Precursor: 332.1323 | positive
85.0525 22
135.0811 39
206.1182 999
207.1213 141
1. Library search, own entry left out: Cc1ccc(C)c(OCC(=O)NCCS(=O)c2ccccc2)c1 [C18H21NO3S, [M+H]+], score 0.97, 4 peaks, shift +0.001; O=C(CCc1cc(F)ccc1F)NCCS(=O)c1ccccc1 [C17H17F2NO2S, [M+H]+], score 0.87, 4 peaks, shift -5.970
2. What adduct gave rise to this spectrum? [M+H]+
3. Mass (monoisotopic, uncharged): 331.1242
4. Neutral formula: C18H21NO3S
5. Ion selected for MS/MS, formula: C18H22NO3S+
6. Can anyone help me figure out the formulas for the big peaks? 206.1182 C12H16NO2+; 135.0811 C9H11O+
7. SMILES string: CCc1ccc(OCC(=O)NCCS(=O)c2ccccc2)cc1
8. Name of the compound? N-[2-(benzenesulfinyl)ethyl]-2-(4-ethylphenoxy)acetamide
9. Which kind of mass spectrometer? Bruker timsTOF Pro 2
10. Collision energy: 20 eV
11. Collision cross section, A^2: 183.4
